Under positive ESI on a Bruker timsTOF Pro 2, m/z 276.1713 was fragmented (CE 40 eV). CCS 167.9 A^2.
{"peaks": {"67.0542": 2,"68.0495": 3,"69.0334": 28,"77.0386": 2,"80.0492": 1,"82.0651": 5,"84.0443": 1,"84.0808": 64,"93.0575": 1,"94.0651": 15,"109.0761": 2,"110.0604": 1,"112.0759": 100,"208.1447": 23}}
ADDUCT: [M+H]+
NEUTRAL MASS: 275.1634
PRECURSOR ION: C15H22N3O2+
FRAGMENTS: 208.1447 C11H18N3O+; 112.0759 C6H10NO+; 94.0651 C6H8N+; 84.0808 C5H10N+; 69.0334 C4H5O+
DIAGNOSTIC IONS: 84.0808 = tetrahydropyridinium (piperidine type)
FORMULA: C15H21N3O2
RDBE: 7
GROUPS: amide; piperidine
SMILES: O=C(C1CC1)N1CCC(c2nc(C3CCC3)no2)CC1
